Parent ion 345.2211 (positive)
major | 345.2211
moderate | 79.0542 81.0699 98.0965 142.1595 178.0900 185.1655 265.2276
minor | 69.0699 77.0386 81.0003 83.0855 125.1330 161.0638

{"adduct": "[M+H]+", "formula": "C17H32N2O3S", "precursor_ion": "C17H33N2O3S+", "fragments": "265.2276 C16H29N2O+; 142.1595 C9H20N+; 81.0699 C6H9+", "smiles": "C1(CNC(=O)NC2CCCC(S(C)(=O)=O)C2)CCCC(CC)C1", "name": "3-[(3-ethylcyclohexyl)methyl]-1-(3-methanesulfonylcyclohexyl)urea", "instrument": "Bruker timsTOF Pro 2", "collision_energy": "stepped 20/40/60 eV", "ccs": "188.2"}
